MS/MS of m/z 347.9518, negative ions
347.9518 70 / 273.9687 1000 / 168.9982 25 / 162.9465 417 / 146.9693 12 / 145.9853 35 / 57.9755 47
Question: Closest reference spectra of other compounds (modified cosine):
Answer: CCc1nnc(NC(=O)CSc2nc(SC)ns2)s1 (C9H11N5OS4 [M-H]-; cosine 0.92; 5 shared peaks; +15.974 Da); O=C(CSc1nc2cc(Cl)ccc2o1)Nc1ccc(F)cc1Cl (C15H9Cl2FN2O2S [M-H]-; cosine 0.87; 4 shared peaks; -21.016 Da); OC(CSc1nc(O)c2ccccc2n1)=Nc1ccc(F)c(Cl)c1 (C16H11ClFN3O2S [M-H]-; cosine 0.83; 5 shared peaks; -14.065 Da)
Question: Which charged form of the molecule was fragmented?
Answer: [M-H]-
Question: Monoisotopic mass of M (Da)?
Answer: 348.9580
Question: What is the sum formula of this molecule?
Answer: C11H9ClFN3OS3
Question: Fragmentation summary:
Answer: 273.9687 C9H6ClFN3S2-; 162.9465 C3H3N2S3-; 145.9853 C3H4N3S2-; 57.9755 CNS-
Question: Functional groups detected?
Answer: amide, thioether, benzene ring, aryl fluoride, aryl chloride
Question: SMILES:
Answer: CSc1nsc(SCC(=O)Nc2ccc(F)c(Cl)c2)n1
Question: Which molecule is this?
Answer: N-(3-chloro-4-fluorophenyl)-2-{[3-(methylsulfanyl)-1,2,4-thiadiazol-5-yl]sulfanyl}acetamide
Question: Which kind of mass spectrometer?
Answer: Orbitrap ID-X
Question: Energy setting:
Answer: NCE 20
